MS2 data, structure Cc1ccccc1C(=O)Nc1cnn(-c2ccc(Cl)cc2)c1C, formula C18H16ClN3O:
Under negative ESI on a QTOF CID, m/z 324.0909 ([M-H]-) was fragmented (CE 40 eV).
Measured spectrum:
- major (>30%): 205.0174
- moderate (5-30%): 133.0674, 134.0630, 135.9958, 297.0781
